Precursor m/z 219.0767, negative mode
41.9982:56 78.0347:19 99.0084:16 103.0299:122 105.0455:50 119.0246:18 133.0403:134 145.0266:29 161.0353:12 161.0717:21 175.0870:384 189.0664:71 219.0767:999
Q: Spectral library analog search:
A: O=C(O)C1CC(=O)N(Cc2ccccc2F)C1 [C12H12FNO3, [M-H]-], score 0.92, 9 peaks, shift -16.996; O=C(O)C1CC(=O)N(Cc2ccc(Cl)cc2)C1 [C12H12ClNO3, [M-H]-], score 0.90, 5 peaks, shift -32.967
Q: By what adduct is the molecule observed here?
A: [M-H]-
Q: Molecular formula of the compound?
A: C11H12N2O3
Q: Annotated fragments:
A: 189.0664 C10H9N2O2-, 175.0870 C10H11N2O-, 133.0403 C7H5N2O-, 105.0455 C6H5N2-, 103.0299 C6H3N2-, 41.9982 CNO-
Q: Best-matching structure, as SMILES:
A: O=C(O)C1CC(=O)N(Cc2cccnc2)C1
Q: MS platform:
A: Orbitrap ID-X, MSn scans merged into one pseudo-MS2
Q: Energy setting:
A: merged NCE 20/30/40/60
